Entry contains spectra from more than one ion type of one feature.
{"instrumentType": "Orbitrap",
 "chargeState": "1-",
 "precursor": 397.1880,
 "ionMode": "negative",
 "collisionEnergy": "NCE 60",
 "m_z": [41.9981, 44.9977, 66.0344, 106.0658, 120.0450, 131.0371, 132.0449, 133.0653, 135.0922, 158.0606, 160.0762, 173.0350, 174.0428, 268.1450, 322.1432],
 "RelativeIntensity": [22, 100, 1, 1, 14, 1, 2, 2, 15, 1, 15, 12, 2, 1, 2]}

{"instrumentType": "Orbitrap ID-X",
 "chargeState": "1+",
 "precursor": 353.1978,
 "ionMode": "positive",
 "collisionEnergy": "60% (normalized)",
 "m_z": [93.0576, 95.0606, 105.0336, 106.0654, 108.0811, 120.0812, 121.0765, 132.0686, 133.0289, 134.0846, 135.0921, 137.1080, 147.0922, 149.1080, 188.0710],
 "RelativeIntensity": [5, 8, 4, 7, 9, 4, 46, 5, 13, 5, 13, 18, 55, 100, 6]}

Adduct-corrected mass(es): 352.1898 from 397.1880 as [M+HCOO]-, 352.1905 from 353.1978 as [M+H]+.
Give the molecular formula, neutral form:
C20H24N4O2
Top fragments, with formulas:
from the [M+HCOO]- precursor, 173.0350 C9H5N2O2-; 160.0762 C10H10NO-; 135.0922 C8H11N2-; 120.0450 C7H6NO-; 41.9981 CNO-
Annotation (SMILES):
C1(NC(=O)c2cccc(C(=O)NCc3c4c(nn3C)CCCC4)c2)CC1
